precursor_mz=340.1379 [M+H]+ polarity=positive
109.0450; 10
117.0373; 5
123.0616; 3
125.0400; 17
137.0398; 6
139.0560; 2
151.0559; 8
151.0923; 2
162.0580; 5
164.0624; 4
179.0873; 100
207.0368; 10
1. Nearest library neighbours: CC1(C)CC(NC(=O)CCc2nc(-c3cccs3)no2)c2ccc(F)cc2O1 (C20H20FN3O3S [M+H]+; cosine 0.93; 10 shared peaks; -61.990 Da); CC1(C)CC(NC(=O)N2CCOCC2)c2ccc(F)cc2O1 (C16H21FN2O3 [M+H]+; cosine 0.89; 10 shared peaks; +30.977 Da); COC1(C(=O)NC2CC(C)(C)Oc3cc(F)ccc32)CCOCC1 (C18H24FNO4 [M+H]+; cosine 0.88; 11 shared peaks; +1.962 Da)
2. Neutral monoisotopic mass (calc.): 339.1304
3. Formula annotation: C17H22FNO3S
4. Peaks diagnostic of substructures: 109.0450 = fluorobenzyl
5. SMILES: CC1(C)CC(NC(=O)C2(O)CCSCC2)c2ccc(F)cc2O1
6. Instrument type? Bruker timsTOF Pro 2
7. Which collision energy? stepped 20/40/60 eV
8. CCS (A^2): 180.4
